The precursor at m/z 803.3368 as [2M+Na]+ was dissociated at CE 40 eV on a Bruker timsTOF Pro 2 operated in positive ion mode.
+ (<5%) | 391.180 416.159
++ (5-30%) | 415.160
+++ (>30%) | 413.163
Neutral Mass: 390.1726
Formula: C19H26N4O3S
Precursor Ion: C38H52N8NaO6S2+
